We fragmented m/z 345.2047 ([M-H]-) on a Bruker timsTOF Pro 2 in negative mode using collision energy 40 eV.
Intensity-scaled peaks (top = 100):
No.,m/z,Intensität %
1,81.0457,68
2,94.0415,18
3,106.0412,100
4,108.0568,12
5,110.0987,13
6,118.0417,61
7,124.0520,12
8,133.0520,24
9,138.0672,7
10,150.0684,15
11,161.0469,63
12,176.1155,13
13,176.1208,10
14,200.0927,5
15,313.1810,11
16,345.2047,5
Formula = C17H26N6O2
Name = 5-[(2S,4R)-4-methoxy-1-[3-methyl-1-(pentan-3-yl)-1H-pyrazole-5-carbonyl]pyrrolidin-2-yl]-1H-1,2,4-triazole
Smiles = c1n[nH]c(C2CC(OC)CN2C(=O)c2cc(C)nn2C(CC)CC)n1
